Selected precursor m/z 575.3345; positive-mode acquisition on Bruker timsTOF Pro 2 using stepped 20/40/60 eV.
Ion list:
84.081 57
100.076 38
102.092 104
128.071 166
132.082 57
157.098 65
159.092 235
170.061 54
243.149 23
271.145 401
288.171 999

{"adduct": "[2M+H]+", "formula": "C16H21N3O2", "diagnostic_ions": "159.092 = tryptophan immonium; 84.081 = tetrahydropyridinium (piperidine type)", "smiles": "NC(Cc1c[nH]c2ccccc12)C(=O)N1CCCC(O)C1"}
